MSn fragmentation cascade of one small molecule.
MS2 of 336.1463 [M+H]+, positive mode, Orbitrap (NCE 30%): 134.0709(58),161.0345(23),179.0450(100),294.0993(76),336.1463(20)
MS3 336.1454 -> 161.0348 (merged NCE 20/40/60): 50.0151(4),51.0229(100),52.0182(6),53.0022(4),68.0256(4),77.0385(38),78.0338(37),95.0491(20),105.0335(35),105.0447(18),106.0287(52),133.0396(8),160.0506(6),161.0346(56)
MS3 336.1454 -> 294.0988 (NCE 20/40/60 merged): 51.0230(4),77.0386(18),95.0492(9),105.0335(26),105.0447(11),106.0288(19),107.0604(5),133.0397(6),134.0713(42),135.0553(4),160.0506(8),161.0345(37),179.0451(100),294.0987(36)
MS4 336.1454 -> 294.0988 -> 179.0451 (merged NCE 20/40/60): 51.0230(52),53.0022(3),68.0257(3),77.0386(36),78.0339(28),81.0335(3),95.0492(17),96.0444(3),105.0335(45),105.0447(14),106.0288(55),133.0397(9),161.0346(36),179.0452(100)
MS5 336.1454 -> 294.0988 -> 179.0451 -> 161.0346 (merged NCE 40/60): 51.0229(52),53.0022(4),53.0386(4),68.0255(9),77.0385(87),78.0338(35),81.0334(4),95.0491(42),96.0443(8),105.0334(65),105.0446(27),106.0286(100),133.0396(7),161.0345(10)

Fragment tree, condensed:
C18H18N5O2+ -(C10H13N3)-> C8H5N2O2+
C18H18N5O2+ -(C3H6)-> C15H12N5O2+
- Provide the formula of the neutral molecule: C18H17N5O2
- 2D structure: CC(C)n1ncc2ccc(NC(=O)c3cc(-c4ccco4)[nH]n3)cc21
- Name: 5-(furan-2-yl)-N-[1-(propan-2-yl)-1H-indazol-6-yl]-1H-pyrazole-3-carboxamide
